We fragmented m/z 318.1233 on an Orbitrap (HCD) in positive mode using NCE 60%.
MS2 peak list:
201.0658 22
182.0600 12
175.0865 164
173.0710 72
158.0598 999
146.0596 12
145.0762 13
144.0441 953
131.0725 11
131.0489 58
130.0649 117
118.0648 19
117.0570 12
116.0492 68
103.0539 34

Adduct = [M+H]+
Formula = C19H15N3O2
Groups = amide, benzene ring, pyridine, indole, furan
Smiles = O=C(NCc1ccc(-c2ccoc2)nc1)c1c[nH]c2ccccc12
